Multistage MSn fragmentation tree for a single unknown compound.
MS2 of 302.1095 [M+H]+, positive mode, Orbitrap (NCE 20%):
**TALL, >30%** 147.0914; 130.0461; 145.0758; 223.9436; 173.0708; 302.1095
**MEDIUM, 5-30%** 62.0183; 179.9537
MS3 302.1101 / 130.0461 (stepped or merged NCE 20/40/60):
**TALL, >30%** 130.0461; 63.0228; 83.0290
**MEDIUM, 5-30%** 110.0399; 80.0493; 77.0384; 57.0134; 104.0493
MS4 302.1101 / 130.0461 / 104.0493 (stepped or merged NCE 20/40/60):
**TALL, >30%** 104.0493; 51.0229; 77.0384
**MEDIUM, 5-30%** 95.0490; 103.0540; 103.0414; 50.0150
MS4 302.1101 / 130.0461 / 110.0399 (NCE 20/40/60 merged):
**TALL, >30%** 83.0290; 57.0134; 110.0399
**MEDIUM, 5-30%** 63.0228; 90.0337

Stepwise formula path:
C16H14F2N3O+, minus C10H8N2O gives C6H6F2N+, minus FH gives C6H5FN+
FORMULA	C16H13F2N3O
SMILES	Cn1cc(NC(=O)Nc2ccc(F)c(F)c2)c2ccccc21
